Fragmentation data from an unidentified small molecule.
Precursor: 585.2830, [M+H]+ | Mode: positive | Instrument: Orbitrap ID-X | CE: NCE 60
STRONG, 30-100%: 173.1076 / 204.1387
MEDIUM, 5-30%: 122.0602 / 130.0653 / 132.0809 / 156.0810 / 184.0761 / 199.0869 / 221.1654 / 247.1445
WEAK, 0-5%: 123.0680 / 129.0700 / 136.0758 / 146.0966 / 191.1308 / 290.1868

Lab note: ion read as [M+H]+, so M = 585.2830 - 1.0073 = 584.2757 Da.
233 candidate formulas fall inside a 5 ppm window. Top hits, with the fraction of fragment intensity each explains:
C26H42Cl2N8O3 +0.1 ppm, 100%
C27H39F3N6O3S +0.1 ppm, 100%
C29H37FN6O6 -0.2 ppm, 100%
C32H36N6O5 +1.7 ppm, 100%
Equal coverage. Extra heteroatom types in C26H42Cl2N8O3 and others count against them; C32H36N6O5 stands (+1.7 ppm, RDBE 18).
Peak-by-peak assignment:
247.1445 C14H19N2O2+, loss of C18H18N4O3
204.1387 C13H18NO+, loss of C19H19N5O4
173.1076 C11H13N2+, loss of C21H24N4O5
132.0809 C9H10N+, loss of C23H27N5O5
122.0602 C7H8NO+, loss of C25H29N5O4
Parts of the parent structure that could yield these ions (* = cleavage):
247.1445 *C(=O)NCC1(c2ccc(OC)cn2)CCCCC1
204.1387 *CC1(c2ccc(OC)cn2)CCCCC1
173.1076 *NC(*)(C)Cc1c[nH]c2ccccc12
132.0809 *Cc1c[nH]c2ccccc12
Identified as N(C(=O)NC(C)(Cc1c[nH]c2ccccc12)C(=O)NCC1(c2ccc(OC)cn2)CCCCC1)c1ccc([N+](=O)[O-])cc1 (molecular formula C32H36N6O5).
What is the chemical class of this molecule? Amino acids, peptides, and analogues
